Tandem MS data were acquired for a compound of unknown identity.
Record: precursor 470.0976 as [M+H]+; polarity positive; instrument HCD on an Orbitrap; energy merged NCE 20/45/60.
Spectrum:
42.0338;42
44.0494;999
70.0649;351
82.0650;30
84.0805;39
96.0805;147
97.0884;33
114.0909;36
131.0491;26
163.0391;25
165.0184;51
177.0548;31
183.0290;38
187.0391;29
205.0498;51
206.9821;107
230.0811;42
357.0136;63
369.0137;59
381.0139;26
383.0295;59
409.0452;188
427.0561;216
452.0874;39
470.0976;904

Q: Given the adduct [M+H]+, what is the neutral mass? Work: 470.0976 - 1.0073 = 469.0903 Da.
Of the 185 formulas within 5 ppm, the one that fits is C22H19ClF3NO5 (-0.1 ppm, RDBE 12).
What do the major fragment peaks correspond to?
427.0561 C20H15ClF3O5+, loss of C2H5N
409.0452 C20H13ClF3O4+, loss of C2H7NO
383.0295 C18H11ClF3O4+, loss of C4H9NO
369.0137 C17H9ClF3O4+, loss of C5H11NO
357.0136 C16H9ClF3O4+, loss of C6H11NO
205.0498 C11H9O4+, loss of C11H11ClF3NO
96.0805 C6H10N+, loss of C16H10ClF3O5
70.0649 C4H8N+, loss of C18H12ClF3O5; pyrrolinium (proline/pyrrolidine immonium)
44.0494 C2H6N+, loss of C20H14ClF3O5
Portions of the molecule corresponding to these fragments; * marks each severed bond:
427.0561 *CC(c1c(O)cc(O)c2c(=O)cc(-c3ccc(C(F)(F)F)cc3Cl)oc12)C(*)CO
383.0295 *CC(*)c1c(O)cc(O)c2c(=O)cc(-c3ccc(C(F)(F)F)cc3Cl)oc12
369.0137 *C(*)c1c(O)cc(O)c2c(=O)cc(-c3ccc(C(F)(F)F)cc3Cl)oc12
357.0136 *c1c(O)cc(O)c2c(=O)cc(-c3ccc(C(F)(F)F)cc3Cl)oc12
Identity: Voruciclib, C22H19ClF3NO5, structure CN1CCC(c2c(O)cc(O)c3c(=O)cc(-c4ccc(C(F)(F)F)cc4Cl)oc23)C1CO.
What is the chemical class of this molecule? Flavones
